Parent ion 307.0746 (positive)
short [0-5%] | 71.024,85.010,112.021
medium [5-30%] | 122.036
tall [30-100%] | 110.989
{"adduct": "[M+H]+", "candidate_formulas": "C17H11ClN4 (+0.3 ppm), C14H14N2O4S (-0.3 ppm), C9H17F2O7P (-2.2 ppm); 37 CHNOPSFCl formulas within 5 ppm", "formula": "C14H14N2O4S", "fragments": "122.036 C7H6O2+; 110.989 C5H3OS+; 85.010 C4H5S+", "smiles": "COc1ccccc1OCC(=O)NNC(=O)c1cccs1", "name": "N'-[2-(2-methoxyphenoxy)acetyl]-2-thiophenecarbohydrazide", "instrument": "Orbitrap ID-X", "collision_energy": "NCE 60"}
